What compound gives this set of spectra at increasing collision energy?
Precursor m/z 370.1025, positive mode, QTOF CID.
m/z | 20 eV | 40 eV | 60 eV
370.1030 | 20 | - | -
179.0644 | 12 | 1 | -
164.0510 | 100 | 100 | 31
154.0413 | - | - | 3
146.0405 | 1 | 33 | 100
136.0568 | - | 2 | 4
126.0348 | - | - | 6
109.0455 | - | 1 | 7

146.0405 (C9H5FN+) becomes the base peak at high energy, while 164.0510 (C9H7FNO+) holds that role at low energy.
Which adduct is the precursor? [M+H]+
Identify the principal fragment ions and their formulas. 164.0510 C9H7FNO+, 146.0405 C9H5FN+
Empirical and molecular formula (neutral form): C19H16FN3O2S
What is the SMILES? N#CCCSc1ccccc1NC(=O)C1CC(=O)Nc2cc(F)ccc21
What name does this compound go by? N-{2-[(2-cyanoethyl)sulfanyl]phenyl}-7-fluoro-2-oxo-1,2,3,4-tetrahydroquinoline-4-carboxamide
